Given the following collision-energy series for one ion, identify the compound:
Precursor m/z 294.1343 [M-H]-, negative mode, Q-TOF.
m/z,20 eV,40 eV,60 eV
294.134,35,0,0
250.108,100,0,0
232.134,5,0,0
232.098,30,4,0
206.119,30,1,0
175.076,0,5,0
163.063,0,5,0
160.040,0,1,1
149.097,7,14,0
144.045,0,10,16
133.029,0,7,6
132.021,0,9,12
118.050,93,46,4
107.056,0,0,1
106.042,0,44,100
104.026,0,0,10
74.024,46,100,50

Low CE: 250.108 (C13H16NO4-) most intense. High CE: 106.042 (C7H6O-) most intense.
Dominant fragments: 250.108 C13H16NO4-; 232.098 C13H14NO3-; 206.119 C12H16NO2-; 149.097 C10H13O-; 144.045 C9H6NO-; 132.021 C8H4O2-; 118.050 C4H8NO3-; 106.042 C7H6O-
Formula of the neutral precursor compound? C15H21NO5
Top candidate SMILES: CC(C)Oc1cccc(CC(=O)NC(C(=O)O)C(C)O)c1
